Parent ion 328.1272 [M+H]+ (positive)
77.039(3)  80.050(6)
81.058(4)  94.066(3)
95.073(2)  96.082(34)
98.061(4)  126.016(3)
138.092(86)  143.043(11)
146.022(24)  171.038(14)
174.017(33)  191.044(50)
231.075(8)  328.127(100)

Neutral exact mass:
327.1195
What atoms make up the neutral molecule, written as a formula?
C15H16F3N3O2
Loss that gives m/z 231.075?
C5H7NO
What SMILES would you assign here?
c1(C(=O)NC(C)(C)c2c(C)noc2C)ccc(C(F)(F)F)nc1
Instrument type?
Bruker timsTOF Pro 2
Energy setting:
stepped 20/40/60 eV
CCS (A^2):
178.2
